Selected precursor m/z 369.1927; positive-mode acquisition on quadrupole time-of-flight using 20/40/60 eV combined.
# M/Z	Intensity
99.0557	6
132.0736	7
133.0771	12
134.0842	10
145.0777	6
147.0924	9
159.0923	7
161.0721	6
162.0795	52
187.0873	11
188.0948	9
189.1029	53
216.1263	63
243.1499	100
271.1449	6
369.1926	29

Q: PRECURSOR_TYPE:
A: [M+H]+
Q: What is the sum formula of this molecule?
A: C20H24N4O3
Q: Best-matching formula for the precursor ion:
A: C20H25N4O3+
Q: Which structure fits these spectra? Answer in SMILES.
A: Cc1cc(NC(=O)C(C)Nc2ccc3c(c2)CCC(=O)N3CC2CC2)no1
